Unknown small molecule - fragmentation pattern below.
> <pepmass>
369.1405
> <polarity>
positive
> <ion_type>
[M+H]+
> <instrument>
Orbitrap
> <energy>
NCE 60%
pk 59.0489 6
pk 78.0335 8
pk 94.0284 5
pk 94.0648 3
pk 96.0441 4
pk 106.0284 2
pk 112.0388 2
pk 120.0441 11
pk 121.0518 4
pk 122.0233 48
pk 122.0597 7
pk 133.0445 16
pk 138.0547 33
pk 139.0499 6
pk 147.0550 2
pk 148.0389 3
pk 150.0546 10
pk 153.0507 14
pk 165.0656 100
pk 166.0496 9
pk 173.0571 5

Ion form [M+H]+; neutral M computed as 369.1405 - 1.0073 = 368.1332.
Exam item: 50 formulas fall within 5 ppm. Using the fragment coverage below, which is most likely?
C11H16F4N8O2 0.0 ppm, 97%
C13H22F2N4O4S +0.7 ppm, 91%
C21H18F2N2O2 -1.1 ppm, 95%
C12H20F3N6O2P -1.4 ppm, 97%
C18H19F3N2O3 -4.2 ppm, 100%
m/z 166.0496 cannot arise from C11H16F4N8O2, but from C18H19F3N2O3 it is readily C8H8NO3+.
With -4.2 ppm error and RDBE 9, C18H19F3N2O3 fits the fragments better than the alternatives.
My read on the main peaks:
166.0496 C8H8NO3+, loss of C10H12F3N
165.0656 C8H9N2O2+, loss of C10H11F3O
153.0507 C9H7F2+, loss of C9H13FN2O3
150.0546 C8H8NO2+, loss of C10H12F3NO
138.0547 C7H8NO2+, loss of C11H12F3NO
133.0445 C9H6F+, loss of C9H14F2N2O3
122.0233 C6H4NO2+, loss of C12H16F3NO
120.0441 C7H6NO+, loss of C11H14F3NO2
78.0335 C5H4N+, loss of C13H16F3NO3
Here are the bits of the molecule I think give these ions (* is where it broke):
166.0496 *OCCn1cc(C(*)=O)ccc1=O
150.0546 *c1ccc(=O)n(CCOC)c1
138.0547 *OCCn1cc(*)ccc1=O
122.0233 *C(=O)c1ccc(=O)n(*)c1
ID: COCCn1cc(C(=O)NC(C)c2cccc(C(F)(F)F)c2)ccc1=O  FORMULA: C18H19F3N2O3
